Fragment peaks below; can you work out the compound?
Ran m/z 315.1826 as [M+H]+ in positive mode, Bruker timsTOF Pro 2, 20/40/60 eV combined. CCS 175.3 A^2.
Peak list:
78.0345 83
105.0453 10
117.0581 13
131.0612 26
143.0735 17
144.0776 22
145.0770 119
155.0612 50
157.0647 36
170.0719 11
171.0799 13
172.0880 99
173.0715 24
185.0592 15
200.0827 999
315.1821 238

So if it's [M+H]+, the molecule itself is 315.1826 - 1.0073 = 314.1753 Da.
Note: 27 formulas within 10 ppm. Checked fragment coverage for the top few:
C8H24FN8O2P +3.0 ppm, 87%
C17H22N4O2 +3.3 ppm, 100%
C10H19FN10O +8.2 ppm, 87%
Highest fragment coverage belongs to C17H22N4O2, which deviates by +3.3 ppm and has RDBE 9.
Explaining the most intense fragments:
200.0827 C11H10N3O+, loss of C6H13NO
172.0880 C10H10N3+, loss of C7H13NO2
155.0612 C10H7N2+, loss of C7H16N2O2
78.0345 C5H4N+, loss of C12H19N3O2
Fragment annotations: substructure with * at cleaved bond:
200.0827 *C(=O)c1cnn(-c2ccccn2)c1CC
172.0880 *c1cnn(-c2ccccn2)c1CC
78.0345 *c1ccccn1
Confirmed: CCc1c(C(=O)N2CC(C)OC(C)C2)cnn1-c1ccccn1 (C17H22N4O2).
